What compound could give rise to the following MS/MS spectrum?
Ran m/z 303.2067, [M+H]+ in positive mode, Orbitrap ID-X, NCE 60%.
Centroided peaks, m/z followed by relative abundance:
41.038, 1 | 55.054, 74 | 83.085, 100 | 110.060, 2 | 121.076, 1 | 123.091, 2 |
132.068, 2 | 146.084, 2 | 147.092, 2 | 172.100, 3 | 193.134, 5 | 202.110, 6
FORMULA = C18H26N2O2
GROUPS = amide; aniline nitrogen; benzene ring; morpholine
NAME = N-[5-methyl-2-(4-morpholinyl)phenyl]cyclohexanecarboxamide
SMILES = Cc1ccc(N2CCOCC2)c(NC(=O)C2CCCCC2)c1
